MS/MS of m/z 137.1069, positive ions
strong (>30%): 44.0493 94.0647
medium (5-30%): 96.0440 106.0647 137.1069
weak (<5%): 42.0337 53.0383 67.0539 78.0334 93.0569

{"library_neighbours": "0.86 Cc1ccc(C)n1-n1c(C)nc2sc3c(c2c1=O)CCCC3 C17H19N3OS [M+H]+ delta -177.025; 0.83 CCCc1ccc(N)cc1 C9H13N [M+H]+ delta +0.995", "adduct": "[M+H]+", "formula": "C8H12N2", "neutral_losses": "CH5N (methylamine) to 106.0647", "class": "Organic nitrogen compounds > Organonitrogen compounds > Amines", "np_class": "Alkaloids > Nicotinic acid alkaloids > Pyridine alkaloids", "groups": "secondary amine; pyridine", "smiles": "CNCCc1ccccn1", "name": "betahistine", "reported_from": "Caenorhabditis elegans", "instrument": "Orbitrap ID-X", "collision_energy": "stepped or merged NCE 20/30/60"}
